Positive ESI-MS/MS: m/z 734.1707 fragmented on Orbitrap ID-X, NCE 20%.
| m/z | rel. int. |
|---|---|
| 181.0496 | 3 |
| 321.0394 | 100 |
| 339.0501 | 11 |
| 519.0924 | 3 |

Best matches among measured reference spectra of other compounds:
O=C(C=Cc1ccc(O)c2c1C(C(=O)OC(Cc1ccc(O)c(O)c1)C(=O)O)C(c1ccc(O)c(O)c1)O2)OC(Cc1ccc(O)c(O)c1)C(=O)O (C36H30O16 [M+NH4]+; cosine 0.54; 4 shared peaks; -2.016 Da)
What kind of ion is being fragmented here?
[M+NH4]+
Monoisotopic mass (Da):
716.1377
Based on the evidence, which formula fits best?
C36H28O16
Peak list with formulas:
519.0924 C27H19O11+; 339.0501 C18H11O7+; 321.0394 C18H9O6+
Annotated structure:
O=C(C=Cc1cc(O)c2oc(-c3ccc(O)c(O)c3)c(C(=O)OC(Cc3ccc(O)c(O)c3)C(=O)O)c2c1)OC(Cc1ccc(O)c(O)c1)C(=O)O
Chemical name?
Schizotenuin A
Most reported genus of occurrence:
Lycopus
